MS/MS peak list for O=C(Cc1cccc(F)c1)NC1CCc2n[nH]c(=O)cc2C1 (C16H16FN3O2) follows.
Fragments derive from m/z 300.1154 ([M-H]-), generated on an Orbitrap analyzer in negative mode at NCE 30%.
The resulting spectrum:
ion at 41.9981, 52
ion at 109.0456, 100
ion at 147.0562, 28
ion at 152.0517, 7
ion at 190.0623, 51
ion at 300.1166, 16
